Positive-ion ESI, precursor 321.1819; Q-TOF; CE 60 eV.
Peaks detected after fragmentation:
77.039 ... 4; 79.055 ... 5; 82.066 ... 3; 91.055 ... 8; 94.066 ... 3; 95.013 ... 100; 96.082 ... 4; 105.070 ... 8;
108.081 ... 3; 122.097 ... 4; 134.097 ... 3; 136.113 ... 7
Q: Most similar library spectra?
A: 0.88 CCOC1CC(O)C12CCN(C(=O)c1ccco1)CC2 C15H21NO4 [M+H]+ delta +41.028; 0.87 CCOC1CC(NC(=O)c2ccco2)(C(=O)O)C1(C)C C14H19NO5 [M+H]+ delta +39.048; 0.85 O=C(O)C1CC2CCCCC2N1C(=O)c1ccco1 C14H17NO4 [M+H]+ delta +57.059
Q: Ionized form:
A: [M+H]+
Q: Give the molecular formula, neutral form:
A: C17H24N2O4
Q: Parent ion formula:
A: C17H25N2O4+
Q: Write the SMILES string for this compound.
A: CC(=O)NC1CCOC(C2CCCCN2C(=O)c2ccco2)C1
Q: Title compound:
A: N-{2-[1-(furan-2-carbonyl)piperidin-2-yl]oxan-4-yl}acetamide
